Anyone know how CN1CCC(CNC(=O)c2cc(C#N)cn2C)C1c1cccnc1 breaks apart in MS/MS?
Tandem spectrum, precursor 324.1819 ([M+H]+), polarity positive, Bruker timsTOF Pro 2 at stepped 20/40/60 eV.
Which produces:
78.034: 0.12, 80.050: 0.23, 83.073: 0.02, 92.050: 0.02, 96.082: 0.47, 105.045: 0.16, 106.066: 0.03, 117.058: 0.10, 118.065: 0.07, 120.082: 0.41, 130.066: 0.09, 132.082: 0.11, 133.041: 0.92, 144.081: 0.06, 163.124: 0.27, 175.124: 0.12, 281.139: 0.05, 293.140: 0.05, 324.183: 1.00
CCS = 185.2
